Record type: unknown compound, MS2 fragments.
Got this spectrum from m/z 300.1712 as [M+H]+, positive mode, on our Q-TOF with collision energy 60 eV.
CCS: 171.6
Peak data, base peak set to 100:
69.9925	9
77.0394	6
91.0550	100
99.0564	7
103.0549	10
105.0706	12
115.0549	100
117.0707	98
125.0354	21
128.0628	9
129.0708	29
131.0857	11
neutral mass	299.1634
precursor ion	C17H22N3O2+
fragments	129.0708 C10H9+, 125.0354 C5H5N2O2+, 117.0707 C9H9+, 115.0549 C9H7+, 91.0550 C7H7+
diagnostic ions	91.0550 = benzyl/tropylium, 77.0394 = phenyl
formula	C17H21N3O2
rdbe	9
groups	urea, benzene ring, pyrrolidine
smiles	c1cccc(C2CCN(C(=O)Nc3cc(C)on3)C2(C)C)c1
